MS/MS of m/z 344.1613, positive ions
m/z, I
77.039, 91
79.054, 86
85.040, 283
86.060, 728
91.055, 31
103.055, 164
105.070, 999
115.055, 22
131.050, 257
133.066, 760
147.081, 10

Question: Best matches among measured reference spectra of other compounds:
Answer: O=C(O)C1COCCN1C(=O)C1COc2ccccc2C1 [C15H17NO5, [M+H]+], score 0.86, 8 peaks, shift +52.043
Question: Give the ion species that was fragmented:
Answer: [M+H]+
Question: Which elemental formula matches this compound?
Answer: C18H21N3O4
Question: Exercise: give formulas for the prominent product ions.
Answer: 133.066 C9H9O+, 131.050 C9H7O+, 105.070 C8H9+, 86.060 C4H8NO+, 85.040 C3H5N2O+
Question: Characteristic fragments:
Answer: 91.055 = benzyl/tropylium, 77.039 = phenyl
Question: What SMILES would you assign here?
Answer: Cc1nnc(C2COCCN2C(=O)CC2CCOc3ccccc32)o1
Question: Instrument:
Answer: Bruker timsTOF Pro 2
Question: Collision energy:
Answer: 60 eV
Question: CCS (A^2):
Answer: 172.6
